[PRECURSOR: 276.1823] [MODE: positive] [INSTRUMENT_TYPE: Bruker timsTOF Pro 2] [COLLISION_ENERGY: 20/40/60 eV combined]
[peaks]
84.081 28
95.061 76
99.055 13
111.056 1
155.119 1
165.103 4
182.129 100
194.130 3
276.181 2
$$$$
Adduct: [M+H]+
Neutral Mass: 275.1746
Formula: C14H21N5O
Rdbe: 7
Groups: secondary amine, pyrazole
Name: (1S,2R)-N-[(3-methyl-1H-pyrazol-4-yl)methyl]-2-[(1-methyl-1H-pyrazol-4-yl)oxy]cyclopentan-1-amine
Smiles: Cc1n[nH]cc1CNC1CCCC1Oc1cnn(C)c1
